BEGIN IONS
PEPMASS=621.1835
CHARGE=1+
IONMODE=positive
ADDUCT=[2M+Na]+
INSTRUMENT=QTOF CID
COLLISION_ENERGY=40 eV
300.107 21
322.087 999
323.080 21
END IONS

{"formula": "C14H15F2NO4"}
